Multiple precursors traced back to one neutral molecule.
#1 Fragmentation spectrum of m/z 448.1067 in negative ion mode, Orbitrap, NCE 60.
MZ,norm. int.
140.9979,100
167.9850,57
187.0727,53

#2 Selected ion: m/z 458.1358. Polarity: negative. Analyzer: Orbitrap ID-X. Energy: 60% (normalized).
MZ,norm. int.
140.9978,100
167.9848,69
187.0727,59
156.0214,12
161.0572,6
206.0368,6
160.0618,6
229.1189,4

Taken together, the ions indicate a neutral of 413.1373 from 448.1067 as [M+Cl]-; 413.1376 from 458.1358 as [M+HCOO]-.
Q: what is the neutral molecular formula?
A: C19H20ClN7O2
Q: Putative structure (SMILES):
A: COc1ccc(Cl)cc1NC(=O)C1CCCN(c2cc(-n3cncn3)ncn2)C1
